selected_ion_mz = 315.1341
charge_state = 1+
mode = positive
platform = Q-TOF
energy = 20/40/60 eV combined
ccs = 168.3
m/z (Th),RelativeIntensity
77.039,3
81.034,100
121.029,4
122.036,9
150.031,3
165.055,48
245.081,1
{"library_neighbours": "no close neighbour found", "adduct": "[M+H]+", "candidate_formulas": "C17H18N2O4 (+0.5 ppm), C12H21F3N2O2S (-2.4 ppm), C18H19FN2S (+4.9 ppm), C11H23ClN2O6 (+7.5 ppm); 50 CHNOPSFCl formulas within 10 ppm", "formula": "C17H18N2O4", "fragments": "165.055 C9H9O3+; 122.036 C7H6O2+; 121.029 C7H5O2+; 81.034 C5H5O+", "groups": "amide; methoxy; nitrile; benzene ring; furan", "name": "N-(2-cyanoethyl)-N-[(furan-2-yl)methyl]-2,3-dimethoxybenzamide", "smiles": "COc1cccc(C(=O)N(CCC#N)Cc2ccco2)c1OC"}
